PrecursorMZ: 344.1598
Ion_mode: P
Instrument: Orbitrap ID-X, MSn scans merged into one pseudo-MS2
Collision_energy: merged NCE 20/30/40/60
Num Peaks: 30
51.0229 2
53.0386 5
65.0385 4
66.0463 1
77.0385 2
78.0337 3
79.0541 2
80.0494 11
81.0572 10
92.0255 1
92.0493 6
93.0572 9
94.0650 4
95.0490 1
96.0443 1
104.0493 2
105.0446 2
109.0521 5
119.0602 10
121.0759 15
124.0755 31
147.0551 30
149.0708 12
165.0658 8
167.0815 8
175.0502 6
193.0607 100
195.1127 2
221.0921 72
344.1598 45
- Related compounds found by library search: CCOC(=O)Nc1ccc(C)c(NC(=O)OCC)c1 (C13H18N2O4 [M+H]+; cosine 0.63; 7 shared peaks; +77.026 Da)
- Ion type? [M+H]+
- Neutral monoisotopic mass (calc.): 343.1532
- Formulas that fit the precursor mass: C18H21N3O4 (-2.0 ppm), C10H23ClFN7O3 (-2.8 ppm), C11H27ClN5O3P (-4.3 ppm), C12H27Cl2N5O2 (-4.8 ppm); 25 CHNOPSFCl formulas within 5 ppm
- Write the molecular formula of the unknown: C18H21N3O4
- Fragment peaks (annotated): 221.0921 C11H13N2O3+, 193.0607 C9H9N2O3+, 149.0708 C8H9N2O+, 147.0551 C8H7N2O+, 124.0755 C7H10NO+, 121.0759 C7H9N2+, 81.0572 C5H7N+, 80.0494 C5H6N+
- Anyone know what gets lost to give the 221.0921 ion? C7H9NO
- Candidate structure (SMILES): CCOC(=O)c1cc(NC(=O)Nc2cccc(OC)c2)c(C)nc1C
